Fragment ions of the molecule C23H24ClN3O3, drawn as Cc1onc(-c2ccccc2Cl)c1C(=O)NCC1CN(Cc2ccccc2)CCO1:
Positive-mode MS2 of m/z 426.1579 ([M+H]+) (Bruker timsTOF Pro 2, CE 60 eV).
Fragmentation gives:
65.0389:2 91.0544:100 98.0602:2 150.0112:9 178.0063:23
CCS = 196.9
